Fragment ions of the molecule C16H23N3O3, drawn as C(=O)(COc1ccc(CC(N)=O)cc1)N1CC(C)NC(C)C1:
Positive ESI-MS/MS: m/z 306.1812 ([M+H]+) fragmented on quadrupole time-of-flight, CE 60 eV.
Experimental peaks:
70.066 13
77.039 20
79.055 24
84.046 16
84.082 85
89.040 100
91.055 66
97.077 18
99.069 36
106.066 28
107.049 10
112.101 42
116.050 24
117.036 13
119.050 37
121.066 38
134.060 18
146.060 18
147.045 11
164.073 13
